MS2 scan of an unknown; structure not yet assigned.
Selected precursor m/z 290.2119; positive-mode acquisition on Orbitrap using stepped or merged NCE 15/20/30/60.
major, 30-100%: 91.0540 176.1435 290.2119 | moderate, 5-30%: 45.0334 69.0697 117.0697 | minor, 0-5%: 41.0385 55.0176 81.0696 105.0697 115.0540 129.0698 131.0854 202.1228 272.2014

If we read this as [M+H]+, the neutral should be 290.2119 - 1.0073 = 289.2046 Da.
My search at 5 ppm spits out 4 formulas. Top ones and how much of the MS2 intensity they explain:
C18H27NO2 +1.5 ppm, 100%
C15H28FNO3 -2.4 ppm, 15%
C13H28ClN5 +4.5 ppm, 10%
Top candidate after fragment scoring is C18H27NO2 at +1.5 ppm with RDBE 6.
Given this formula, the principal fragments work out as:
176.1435 C12H18N+, loss of C6H10O2
117.0697 C9H9+, loss of C9H19NO2
91.0540 C7H7+, loss of C11H21NO2; benzyl/tropylium
69.0697 C5H9+, loss of C13H19NO2
45.0334 C2H5O+, loss of C16H23NO
These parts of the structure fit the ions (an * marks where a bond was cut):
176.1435 *N1CCC(Cc2ccccc2)CC1
91.0540 *Cc1ccccc1
69.0697 *CC(*)C(C)C
Answer: C18H27NO2, C(c1ccccc1)C1CCN(C(=O)CC(O)C(C)C)CC1
